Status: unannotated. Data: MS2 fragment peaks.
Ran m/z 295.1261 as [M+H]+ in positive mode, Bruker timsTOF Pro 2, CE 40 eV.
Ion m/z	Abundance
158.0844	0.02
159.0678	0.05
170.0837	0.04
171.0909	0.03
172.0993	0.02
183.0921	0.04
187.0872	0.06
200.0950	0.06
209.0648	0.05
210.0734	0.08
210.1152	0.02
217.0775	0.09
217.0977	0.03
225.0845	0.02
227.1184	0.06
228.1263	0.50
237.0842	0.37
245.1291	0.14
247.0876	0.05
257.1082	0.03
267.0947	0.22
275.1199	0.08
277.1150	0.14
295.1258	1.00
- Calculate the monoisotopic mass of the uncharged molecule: 294.1180
- The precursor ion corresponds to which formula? C15H17F2N2O2+
- Annotated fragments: 277.1150 C15H15F2N2O+, 267.0947 C13H13F2N2O2+, 245.1291 C14H17N2O2+, 237.0842 C12H11F2N2O+, 217.0775 C12H10FN2O+
- What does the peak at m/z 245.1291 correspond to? C14H17N2O2+
- From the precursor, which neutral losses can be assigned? H2O (water) to 277.1150; C2H4 (ethylene) to 267.0947
- State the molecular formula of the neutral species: C15H16F2N2O2
- Rings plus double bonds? 8
- Key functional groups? alcohol, aniline nitrogen, benzene ring, pyridine, pyrrolidine
- Suggested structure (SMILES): Cc1cc(N2CCC(O)C2)c2cc(OC(F)F)ccc2n1
- Proper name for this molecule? (3R)-1-[6-(difluoromethoxy)-2-methylquinolin-4-yl]pyrrolidin-3-ol
